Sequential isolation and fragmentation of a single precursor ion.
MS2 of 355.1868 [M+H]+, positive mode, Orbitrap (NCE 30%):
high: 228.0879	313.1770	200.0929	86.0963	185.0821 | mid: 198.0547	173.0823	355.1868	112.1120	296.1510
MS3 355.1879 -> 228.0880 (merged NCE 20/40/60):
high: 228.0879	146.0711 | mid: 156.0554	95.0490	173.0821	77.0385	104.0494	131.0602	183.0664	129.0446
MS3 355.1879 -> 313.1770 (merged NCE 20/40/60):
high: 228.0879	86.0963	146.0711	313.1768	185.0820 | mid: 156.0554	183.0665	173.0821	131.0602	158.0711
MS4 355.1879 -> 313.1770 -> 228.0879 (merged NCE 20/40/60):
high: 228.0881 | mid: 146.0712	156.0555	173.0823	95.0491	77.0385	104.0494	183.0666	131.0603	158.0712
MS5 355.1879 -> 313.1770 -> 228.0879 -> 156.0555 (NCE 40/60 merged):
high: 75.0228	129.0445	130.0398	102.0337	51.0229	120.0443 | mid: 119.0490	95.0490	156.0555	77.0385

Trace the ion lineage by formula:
C18H23N6O2+ -(C7H13NO)-> C11H10N5O+
C18H23N6O2+ -(C2H2O)-> C16H21N6O+ -(C5H11N)-> C11H10N5O+ -(C2H4N2O)-> C9H6N3+
FORMULA: C18H22N6O2
SMILES: CC(=O)NC(CC(C)C)c1nc(Cc2nncn2-c2ccccc2)no1
